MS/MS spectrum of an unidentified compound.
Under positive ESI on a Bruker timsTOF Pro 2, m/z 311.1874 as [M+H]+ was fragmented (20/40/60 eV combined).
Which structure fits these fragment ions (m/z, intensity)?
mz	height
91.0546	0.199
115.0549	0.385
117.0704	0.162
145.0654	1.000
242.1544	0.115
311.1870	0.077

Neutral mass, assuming [M+H]+: 311.1874 - 1.0073 = 310.1801 Da.
formula_candidates=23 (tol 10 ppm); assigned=C18H22N4O; error=+2.5 ppm; rdbe=10
Annotated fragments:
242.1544 C16H20NO+, loss of C2H3N3
145.0654 C10H9O+, loss of C8H14N4
117.0704 C9H9+, loss of C9H14N4O
115.0549 C9H7+, loss of C9H16N4O
91.0546 C7H7+, loss of C11H16N4O; benzyl/tropylium
Suggested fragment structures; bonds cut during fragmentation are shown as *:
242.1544 *CC1CCN(C(=O)c2cccc(C3CC3)c2)CC1
145.0654 *C(=O)c1cccc(C2CC2)c1
117.0704 *c1cccc(C2CC2)c1
115.0549 *c1cccc(C2CC2)c1
Candidate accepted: O=C(c1cccc(C2CC2)c1)N1CCC(Cn2cnnc2)CC1, C18H22N4O.
